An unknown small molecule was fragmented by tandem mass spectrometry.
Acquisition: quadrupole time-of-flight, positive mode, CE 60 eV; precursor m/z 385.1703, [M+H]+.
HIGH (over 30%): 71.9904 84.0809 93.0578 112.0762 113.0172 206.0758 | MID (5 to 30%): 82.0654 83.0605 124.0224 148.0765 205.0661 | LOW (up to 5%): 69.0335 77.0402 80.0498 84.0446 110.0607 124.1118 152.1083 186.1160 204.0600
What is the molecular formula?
C20H24N4O2S
Top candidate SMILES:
Cn1ccnc1Sc1ccc(NC(=O)C2CCN(C(=O)C3CC3)CC2)cc1
